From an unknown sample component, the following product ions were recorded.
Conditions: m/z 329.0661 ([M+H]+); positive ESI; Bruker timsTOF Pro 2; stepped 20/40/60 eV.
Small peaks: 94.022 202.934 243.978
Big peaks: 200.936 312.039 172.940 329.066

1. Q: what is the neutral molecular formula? C14H18BrFN2O
2. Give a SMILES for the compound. CC(N)C1CCCN(C(=O)c2cc(F)cc(Br)c2)C1
3. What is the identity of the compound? 1-[1-(3-bromo-5-fluorobenzoyl)piperidin-3-yl]ethan-1-amine
